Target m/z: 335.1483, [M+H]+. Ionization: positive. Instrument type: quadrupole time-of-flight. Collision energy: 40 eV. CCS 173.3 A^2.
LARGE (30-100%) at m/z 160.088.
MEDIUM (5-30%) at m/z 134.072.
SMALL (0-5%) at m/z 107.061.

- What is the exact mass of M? 334.1405
- Formula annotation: C17H17F3N4
- Precursor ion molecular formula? C17H18F3N4+
- Fragmentation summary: 160.088 C9H10N3+; 134.072 C7H8N3+
- What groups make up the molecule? aniline nitrogen; benzene ring; imidazole; pyrimidine; trifluoromethyl
- Deduced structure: Cc1cc(C)n2cc(CNc3ccccc3CC(F)(F)F)nc2n1
